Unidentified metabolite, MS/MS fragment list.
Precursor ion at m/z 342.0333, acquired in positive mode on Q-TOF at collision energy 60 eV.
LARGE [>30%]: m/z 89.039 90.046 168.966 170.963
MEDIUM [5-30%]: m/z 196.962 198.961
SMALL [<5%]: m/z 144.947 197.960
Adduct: [M+H]+
Formula: C14H16BrNO4
Smiles: Brc1ccc(C(=O)N2CC(O)CC2C(=O)OC)c(C)c1
